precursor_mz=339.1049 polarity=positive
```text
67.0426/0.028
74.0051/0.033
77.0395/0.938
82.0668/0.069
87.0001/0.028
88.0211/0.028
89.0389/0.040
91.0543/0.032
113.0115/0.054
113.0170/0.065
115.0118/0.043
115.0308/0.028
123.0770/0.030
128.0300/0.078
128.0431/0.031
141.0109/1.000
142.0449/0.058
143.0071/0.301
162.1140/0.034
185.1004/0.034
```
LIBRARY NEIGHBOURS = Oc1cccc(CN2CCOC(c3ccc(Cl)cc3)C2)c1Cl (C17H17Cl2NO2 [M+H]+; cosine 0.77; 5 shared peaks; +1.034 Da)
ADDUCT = [M+H]+
CANDIDATE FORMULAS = C15H19ClN4OS (+2.4 ppm), C9H20F2N2O7S (+5.0 ppm), C20H15FO4 (+6.5 ppm); 87 CHNOPSFCl formulas within 10 ppm
FORMULA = C15H19ClN4OS
DIAGNOSTIC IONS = 91.0543 = benzyl/tropylium
SMILES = Cc1nsc(N2CCCN(Cc3cc(O)cc(Cl)c3)CC2)n1
INSTRUMENT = Bruker timsTOF Pro 2
COLLISION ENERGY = 60 eV
CCS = 173.9
